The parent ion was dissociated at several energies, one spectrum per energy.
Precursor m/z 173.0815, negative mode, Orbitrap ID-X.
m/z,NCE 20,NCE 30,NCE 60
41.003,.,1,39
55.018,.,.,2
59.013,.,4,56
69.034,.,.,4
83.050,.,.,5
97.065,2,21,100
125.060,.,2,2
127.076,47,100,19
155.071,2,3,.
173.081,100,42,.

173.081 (C8H13O4-) rules the low-energy spectrum, and 97.065 (C6H9O-) rules the high-energy one.
- Adduct: [M-H]-
- Assign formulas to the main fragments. 127.076 C7H11O2-, 97.065 C6H9O-, 59.013 C2H3O2-, 41.003 C2HO-
- What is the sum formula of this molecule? C8H14O4
- Identify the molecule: 2-hydroxy-2-(oxan-4-yl)propanoic acid
- Assigned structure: C(=O)(O)C(C)(O)C1CCOCC1
